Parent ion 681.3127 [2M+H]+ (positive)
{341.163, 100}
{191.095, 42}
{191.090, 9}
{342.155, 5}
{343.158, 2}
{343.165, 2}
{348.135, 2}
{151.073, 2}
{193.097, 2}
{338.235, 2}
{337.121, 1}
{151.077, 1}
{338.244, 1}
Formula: C18H20N4O3
Fragments: 191.095 C9H11N4O+
Groups: alcohol, methoxy, secondary amine, benzene ring, pyridine
Smiles: COc1ccccc1C(CO)NCc1nc(-c2cc(C)ccn2)no1
Instrument: Bruker timsTOF Pro 2
Collision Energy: 20 eV
Ccs: 255.8
